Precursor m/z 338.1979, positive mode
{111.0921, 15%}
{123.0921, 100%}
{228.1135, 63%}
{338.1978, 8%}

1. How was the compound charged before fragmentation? [M+H]+
2. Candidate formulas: C19H23N5O (+1.1 ppm), C16H24FN5O2 (-2.3 ppm), C13H28ClN5O3 (+7.6 ppm); 24 CHNOPSFCl formulas within 10 ppm
3. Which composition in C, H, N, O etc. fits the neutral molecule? C19H23N5O
4. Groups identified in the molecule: amide, benzene ring, pyridine, pyrazole
5. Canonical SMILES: CCNC(=O)c1cc(NCc2cn(C)nc2CC)nc2ccccc12
6. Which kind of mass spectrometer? Bruker timsTOF Pro 2
7. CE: 20 eV
8. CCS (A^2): 187.7
